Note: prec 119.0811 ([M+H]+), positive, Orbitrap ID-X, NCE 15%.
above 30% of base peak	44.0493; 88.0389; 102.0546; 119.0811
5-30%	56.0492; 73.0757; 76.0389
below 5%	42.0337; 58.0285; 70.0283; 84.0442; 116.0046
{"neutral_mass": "118.0742", "precursor_ion": "C4H11N2O2+", "fragments": "102.0546 C4H8NO2+; 88.0389 C3H6NO2+; 76.0389 C2H6NO2+; 73.0757 C3H9N2+; 56.0492 C3H6N+; 44.0493 C2H6N+; 42.0337 C2H4N+", "neutral_losses": "H3N (ammonia) to 102.0546; CH5N (methylamine) to 88.0389; CH2O2 (formic acid (or H2O + CO)) to 73.0757; C2H5NO2 (glycine) to 44.0493", "formula": "C4H10N2O2", "rdbe": "1", "class": "Organic acids and derivatives > Carboxylic acids and derivatives", "np_class": "Amino acids and Peptides; Small peptides", "groups": "carboxylic acid; primary amine; secondary amine", "smiles": "OC(=O)C(N)CNC", "name": "alpha-Amino-beta-methylaminopropionic acid"}
